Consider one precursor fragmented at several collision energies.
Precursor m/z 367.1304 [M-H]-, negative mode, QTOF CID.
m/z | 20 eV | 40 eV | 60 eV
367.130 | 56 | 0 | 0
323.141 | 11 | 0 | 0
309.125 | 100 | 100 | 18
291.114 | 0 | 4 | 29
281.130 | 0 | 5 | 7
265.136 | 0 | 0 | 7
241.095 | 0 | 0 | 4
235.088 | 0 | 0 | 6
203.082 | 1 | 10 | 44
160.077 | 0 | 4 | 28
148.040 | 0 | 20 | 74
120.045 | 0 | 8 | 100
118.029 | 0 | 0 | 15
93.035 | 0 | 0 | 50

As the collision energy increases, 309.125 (C18H17N2O3-) gives way to 120.045 (C7H6NO-) as the dominant ion.
1. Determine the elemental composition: C20H20N2O5
2. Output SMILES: O=C(O)COc1cccc(CNC(=O)c2ccc(N3CCCC3=O)cc2)c1
